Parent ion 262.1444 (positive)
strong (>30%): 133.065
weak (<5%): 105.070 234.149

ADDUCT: [M+H-NH3]+
FORMULA: C15H22N2O3
PRECURSOR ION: C15H20NO3+
FRAGMENTS: 133.065 C9H9O+, 105.070 C8H9+
GROUPS: amide; methoxy; benzene ring
SMILES: COCCN(C(=O)c1cccc(C)c1C)C(C)C(N)=O
NAME: 2-[1-(2,3-dimethylphenyl)-N-(2-methoxyethyl)formamido]propanamide
INSTRUMENT: Bruker timsTOF Pro 2
COLLISION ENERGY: 20 eV
CCS: 157.2
